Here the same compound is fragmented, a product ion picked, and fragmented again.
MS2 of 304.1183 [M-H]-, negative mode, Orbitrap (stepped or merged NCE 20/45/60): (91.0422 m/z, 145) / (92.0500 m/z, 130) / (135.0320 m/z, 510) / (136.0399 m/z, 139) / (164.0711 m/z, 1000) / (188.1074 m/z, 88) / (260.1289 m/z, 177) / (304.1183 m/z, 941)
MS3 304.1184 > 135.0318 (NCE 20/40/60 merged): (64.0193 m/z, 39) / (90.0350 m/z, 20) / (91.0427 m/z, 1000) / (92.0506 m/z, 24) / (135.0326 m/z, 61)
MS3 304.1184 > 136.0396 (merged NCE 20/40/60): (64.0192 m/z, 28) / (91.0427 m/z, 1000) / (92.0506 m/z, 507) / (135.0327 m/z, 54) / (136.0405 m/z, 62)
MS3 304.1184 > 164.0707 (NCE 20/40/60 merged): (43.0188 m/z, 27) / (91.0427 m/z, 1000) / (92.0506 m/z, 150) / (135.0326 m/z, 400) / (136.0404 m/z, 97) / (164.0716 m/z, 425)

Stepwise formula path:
C16H18NO5- -(C9H13O3)-> C7H5NO2-
C16H18NO5- -(C9H12O3)-> C7H6NO2-
C16H18NO5- -(C7H8O3)-> C9H10NO2-
Formula	C16H19NO5
Smiles	CCOC(=O)c1ccc(NC(=O)C2CCC(C(=O)O)C2)cc1
